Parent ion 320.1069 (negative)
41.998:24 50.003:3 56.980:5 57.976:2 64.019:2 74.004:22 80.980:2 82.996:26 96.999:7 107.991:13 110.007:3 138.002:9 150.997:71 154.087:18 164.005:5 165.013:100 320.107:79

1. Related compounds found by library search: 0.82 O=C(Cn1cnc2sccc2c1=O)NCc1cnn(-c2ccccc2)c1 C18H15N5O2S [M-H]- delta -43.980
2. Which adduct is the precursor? [M-H]-
3. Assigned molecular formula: C15H19N3O3S
4. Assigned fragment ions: 165.013 C7H5N2OS-, 164.005 C7H4N2OS-, 154.087 C8H12NO2-, 150.997 C6H3N2OS-, 41.998 CNO-
5. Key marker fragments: 41.998 = cyanate
6. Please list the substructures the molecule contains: amide; alcohol; thiophene; pyrimidine
7. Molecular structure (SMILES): O=C(Cn1cnc2sccc2c1=O)NCC1(O)CCCCC1
8. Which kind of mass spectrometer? Orbitrap ID-X, MSn scans merged into one pseudo-MS2
9. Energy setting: merged NCE 20/30/40/45/60
